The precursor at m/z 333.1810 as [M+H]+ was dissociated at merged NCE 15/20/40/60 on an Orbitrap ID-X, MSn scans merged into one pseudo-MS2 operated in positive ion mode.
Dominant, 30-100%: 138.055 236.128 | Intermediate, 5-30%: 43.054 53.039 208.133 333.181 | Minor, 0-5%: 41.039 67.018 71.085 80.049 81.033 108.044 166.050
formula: C18H24N2O4
groups: amide, pyridine, furan
smiles: Cc1c(OCC(=O)NCc2ccco2)c(=O)ccn1CCC(C)C
